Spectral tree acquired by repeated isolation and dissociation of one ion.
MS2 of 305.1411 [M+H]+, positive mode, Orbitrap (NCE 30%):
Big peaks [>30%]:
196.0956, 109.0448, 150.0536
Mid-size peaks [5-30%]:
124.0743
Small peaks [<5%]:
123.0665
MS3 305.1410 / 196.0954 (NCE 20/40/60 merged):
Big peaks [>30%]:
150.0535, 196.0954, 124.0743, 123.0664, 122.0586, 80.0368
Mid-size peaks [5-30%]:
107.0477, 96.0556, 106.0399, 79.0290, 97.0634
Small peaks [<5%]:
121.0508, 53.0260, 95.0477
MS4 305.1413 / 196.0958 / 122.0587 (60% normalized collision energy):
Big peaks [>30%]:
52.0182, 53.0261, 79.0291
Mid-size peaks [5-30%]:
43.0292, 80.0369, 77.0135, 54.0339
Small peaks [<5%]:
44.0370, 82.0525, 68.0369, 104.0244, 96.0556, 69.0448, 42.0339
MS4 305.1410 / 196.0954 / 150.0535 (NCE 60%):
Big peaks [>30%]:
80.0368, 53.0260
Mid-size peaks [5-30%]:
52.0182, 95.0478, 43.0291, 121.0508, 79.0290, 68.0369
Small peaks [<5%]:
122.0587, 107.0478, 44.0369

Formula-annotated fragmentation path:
C15H18FN4O2+, minus C7H6F gives C8H12N4O2+, minus C3H6O2 gives C5H6N4+
C15H18FN4O2+, minus C7H6F gives C8H12N4O2+, minus C2H6O gives C6H6N4O+
Question: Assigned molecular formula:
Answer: C15H17FN4O2
Question: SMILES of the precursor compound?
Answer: n1c(NCc2ccc(F)cc2)ccc(NC(=O)OCC)c1N
Question: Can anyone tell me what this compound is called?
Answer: Flupirtine
